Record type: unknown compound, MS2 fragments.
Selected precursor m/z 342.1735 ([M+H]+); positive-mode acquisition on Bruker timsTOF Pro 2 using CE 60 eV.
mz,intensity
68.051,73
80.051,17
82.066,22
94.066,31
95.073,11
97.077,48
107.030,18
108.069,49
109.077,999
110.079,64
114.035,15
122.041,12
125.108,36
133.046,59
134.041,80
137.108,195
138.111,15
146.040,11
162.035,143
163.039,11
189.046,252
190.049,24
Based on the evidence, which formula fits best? C18H20FN5O. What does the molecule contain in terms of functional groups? amide, benzene ring, pyrazole, aryl fluoride. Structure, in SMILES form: CCn1nc(C)c(CNC(=O)c2c[nH]nc2-c2ccccc2F)c1C. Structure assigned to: N-[(1-ethyl-3,5-dimethyl-1H-pyrazol-4-yl)methyl]-3-(2-fluorophenyl)-1H-pyrazole-4-carboxamide.
